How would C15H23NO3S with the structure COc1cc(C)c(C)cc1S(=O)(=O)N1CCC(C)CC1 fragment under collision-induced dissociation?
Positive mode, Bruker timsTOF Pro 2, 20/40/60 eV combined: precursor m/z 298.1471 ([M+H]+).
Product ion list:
(77.038,33)
(79.054,37)
(91.054,44)
(98.097,34)
(105.070,91)
(151.076,20)
(199.043,100)
(298.148,93)
Collision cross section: 166.4
